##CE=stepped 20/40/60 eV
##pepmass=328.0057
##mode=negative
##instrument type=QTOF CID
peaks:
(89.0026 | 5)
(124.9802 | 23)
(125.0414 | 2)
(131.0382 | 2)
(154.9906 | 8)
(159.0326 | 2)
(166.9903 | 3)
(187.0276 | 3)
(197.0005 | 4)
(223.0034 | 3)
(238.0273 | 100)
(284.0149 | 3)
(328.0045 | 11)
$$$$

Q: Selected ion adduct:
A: [M-H]-
Q: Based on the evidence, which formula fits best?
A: C13H12ClNO5S
Q: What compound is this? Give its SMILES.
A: O=C(NC1(C(=O)O)CCSC1)c1cc(Cl)c2c(c1)OCO2
